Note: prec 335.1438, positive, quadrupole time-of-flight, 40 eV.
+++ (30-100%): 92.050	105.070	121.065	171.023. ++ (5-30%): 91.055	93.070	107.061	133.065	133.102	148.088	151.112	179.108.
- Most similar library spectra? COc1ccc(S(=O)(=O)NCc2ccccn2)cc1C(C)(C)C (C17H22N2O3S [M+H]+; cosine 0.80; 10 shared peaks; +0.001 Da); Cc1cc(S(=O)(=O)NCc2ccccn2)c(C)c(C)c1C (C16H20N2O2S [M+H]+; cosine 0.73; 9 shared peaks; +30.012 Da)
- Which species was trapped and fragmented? [M+H]+
- Predicted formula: C17H22N2O3S
- What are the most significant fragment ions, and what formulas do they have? 133.102 C10H13+; 121.065 C8H9O+; 105.070 C8H9+; 92.050 C6H6N+; 91.055 C7H7+
- Degree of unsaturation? 8
- SMILES: COc1cc(C)c(C(C)C)cc1S(=O)(=O)NCc1ccccn1
